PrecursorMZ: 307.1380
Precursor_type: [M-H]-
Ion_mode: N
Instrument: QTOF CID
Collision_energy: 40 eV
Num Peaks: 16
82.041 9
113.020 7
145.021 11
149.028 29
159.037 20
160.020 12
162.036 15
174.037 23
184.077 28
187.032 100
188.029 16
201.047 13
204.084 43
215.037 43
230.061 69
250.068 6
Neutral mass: 308.1449
Which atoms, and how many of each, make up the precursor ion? C15H17F2N4O-
Product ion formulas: 230.061 C11H7FN4O-; 215.037 C10H4FN4O-; 204.084 C12H11FNO-
m/z 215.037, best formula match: C10H4FN4O-
What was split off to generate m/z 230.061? C4H10F
What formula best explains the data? C15H18F2N4O
What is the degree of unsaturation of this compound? 8
What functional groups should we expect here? amide; benzene ring; aryl fluoride
2D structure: Cn1nncc1C(=O)NC(c1ccc(F)cc1F)C(C)(C)C
